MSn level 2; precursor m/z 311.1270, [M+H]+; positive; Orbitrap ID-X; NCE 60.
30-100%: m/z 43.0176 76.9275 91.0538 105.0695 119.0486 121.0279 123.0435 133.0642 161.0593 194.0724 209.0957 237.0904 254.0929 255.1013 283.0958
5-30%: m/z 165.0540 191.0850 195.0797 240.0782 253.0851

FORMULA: C19H18O4
SMILES: CCOc1cc(-c2ccc(O)cc2)cc(=O)c2c(C)oc(C)c12
